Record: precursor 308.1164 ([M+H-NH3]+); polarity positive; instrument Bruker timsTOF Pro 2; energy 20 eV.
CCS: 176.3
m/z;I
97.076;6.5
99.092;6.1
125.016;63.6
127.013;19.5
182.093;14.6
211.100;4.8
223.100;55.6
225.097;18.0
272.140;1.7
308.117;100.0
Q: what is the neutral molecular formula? C15H21ClN4O2
Notes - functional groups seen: amide, imide, tertiary amine, urea, benzene ring, piperazine, aryl chloride
Candidate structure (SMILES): NC(=O)NC(=O)CCN1CCN(Cc2ccc(Cl)cc2)CC1
